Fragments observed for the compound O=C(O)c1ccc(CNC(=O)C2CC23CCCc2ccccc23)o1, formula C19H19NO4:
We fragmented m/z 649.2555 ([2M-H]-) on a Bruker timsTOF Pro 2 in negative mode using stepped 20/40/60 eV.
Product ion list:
96.046 10 C5H6NO-
157.102 32 C12H13-
200.107 2 C13H14NO-
280.135 61 C18H18NO2-
324.125 100 C19H18NO4-
Collision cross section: 236.0
